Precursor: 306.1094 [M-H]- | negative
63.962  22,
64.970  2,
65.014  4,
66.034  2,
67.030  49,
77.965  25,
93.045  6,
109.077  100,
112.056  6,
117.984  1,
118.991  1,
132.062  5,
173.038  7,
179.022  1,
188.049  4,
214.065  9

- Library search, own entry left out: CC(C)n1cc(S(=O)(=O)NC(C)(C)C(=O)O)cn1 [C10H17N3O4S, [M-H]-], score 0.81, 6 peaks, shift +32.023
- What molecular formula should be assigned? C12H19F2N3O2S
- Formula, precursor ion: C12H18F2N3O2S-
- Give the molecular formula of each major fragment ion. 214.065 C8H12N3O2S-, 173.038 C6H9N2O2S-, 112.056 C6H7FN-, 109.077 C6H9N2-, 93.045 C5H5N2-, 77.965 NO2S-, 67.030 C3H3N2-, 63.962 O2S-
- rdbe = 4
- Elucidated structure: CC(C)n1cc(S(=O)(=O)NC2CCC(F)(F)CC2)cn1
- Instrument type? Orbitrap ID-X
- Which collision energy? NCE 60%
